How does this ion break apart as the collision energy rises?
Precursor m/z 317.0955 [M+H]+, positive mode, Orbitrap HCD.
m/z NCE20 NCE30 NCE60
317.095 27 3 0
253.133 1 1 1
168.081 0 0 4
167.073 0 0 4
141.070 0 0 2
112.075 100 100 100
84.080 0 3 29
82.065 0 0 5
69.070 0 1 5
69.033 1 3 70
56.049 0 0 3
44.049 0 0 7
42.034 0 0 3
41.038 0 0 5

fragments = 112.075 C6H10NO+, 84.080 C5H10N+, 69.033 C4H5O+
formula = C16H16N2O3S
smiles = O=C1CCCN1CCN1c2cccc3cccc(c23)S1(=O)=O
